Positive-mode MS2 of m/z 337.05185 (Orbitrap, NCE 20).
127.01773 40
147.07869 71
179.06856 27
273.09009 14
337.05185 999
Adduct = [M+H]+
Candidate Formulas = C9H18FO8PS (+0.5 ppm), C14H13ClN4O2S (-0.6 ppm), C15H14ClN2O3P (+4.5 ppm); 62 CHNOPSFCl formulas within 5 ppm
Formula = C14H13ClN4O2S
Groups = aniline nitrogen; sulfonamide; benzene ring; pyridine; aryl chloride
Smiles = CCc1nnc2ccc(S(=O)(=O)Nc3ccc(Cl)cc3)cn12
